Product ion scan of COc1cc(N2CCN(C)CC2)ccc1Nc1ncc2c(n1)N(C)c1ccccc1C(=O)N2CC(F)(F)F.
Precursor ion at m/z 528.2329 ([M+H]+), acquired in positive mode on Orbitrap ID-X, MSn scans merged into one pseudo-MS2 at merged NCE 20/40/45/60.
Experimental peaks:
**Strong (> 30 %)** 191.1180 528.2340 70.0650 176.0946
**Medium (5–30 %)** 58.0650 71.0728 162.0914 148.0996 206.1415 430.2137 399.1936 44.0496 282.0855 149.0834 328.1192 134.0598
